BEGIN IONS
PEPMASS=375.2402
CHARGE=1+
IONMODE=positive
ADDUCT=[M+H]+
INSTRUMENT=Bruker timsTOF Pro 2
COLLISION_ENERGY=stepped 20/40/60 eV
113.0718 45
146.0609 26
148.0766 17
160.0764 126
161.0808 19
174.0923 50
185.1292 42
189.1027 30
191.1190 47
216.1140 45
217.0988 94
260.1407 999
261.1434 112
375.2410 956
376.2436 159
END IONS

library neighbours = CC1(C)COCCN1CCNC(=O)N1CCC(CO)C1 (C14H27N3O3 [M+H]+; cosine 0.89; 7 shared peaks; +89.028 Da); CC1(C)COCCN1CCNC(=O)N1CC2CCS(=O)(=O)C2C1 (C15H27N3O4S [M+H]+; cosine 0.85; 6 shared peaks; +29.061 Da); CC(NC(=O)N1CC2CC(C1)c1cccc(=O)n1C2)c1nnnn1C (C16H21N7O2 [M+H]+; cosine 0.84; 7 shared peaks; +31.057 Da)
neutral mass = 374.2318
candidate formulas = C20H30N4O3 (+3.0 ppm), C15H28F2N8O (-6.7 ppm), C17H31F5N2O (-7.3 ppm), C18H29F3N4O (+9.6 ppm); 31 CHNOPSFCl formulas within 10 ppm
formula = C20H30N4O3
smiles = N(CCN1CCOCC1(C)C)C(=O)N1CC2CC(C1)c1cccc(=O)n1C2
